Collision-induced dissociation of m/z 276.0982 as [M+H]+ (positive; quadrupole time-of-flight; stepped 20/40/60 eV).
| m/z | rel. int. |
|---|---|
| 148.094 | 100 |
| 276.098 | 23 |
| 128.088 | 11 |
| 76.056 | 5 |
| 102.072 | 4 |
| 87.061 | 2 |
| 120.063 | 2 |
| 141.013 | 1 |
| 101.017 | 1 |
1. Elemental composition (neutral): C11H15F2N3OS
2. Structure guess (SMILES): CC1CN(CC(=O)Nc2nccs2)CCC1(F)F
